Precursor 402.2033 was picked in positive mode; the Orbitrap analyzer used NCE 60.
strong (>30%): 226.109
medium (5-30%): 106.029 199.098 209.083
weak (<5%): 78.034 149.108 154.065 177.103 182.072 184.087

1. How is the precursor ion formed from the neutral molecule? [M+H]+
2. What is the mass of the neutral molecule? 401.1964
3. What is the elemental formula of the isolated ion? C22H24N7O+
4. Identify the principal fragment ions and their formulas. 226.109 C12H12N5+; 209.083 C12H9N4+; 177.103 C10H13N2O+; 149.108 C9H13N2+; 106.029 C6H4NO+
5. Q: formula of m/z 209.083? C12H9N4+
6. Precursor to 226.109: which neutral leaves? C10H12N2O
7. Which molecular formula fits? C22H23N7O
8. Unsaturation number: 15
9. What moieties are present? amide, aniline nitrogen, benzene ring, pyridine, pyrazole, pyrimidine
10. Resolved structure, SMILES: Cc1ccc(-c2nn(C(C)(C)CNC(=O)c3ccncc3)c3ncnc(N)c23)cc1
